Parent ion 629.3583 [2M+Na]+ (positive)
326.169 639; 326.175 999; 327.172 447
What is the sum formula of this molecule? C18H25NO3. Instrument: Bruker timsTOF Pro 2. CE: 40 eV. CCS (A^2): 261.0.
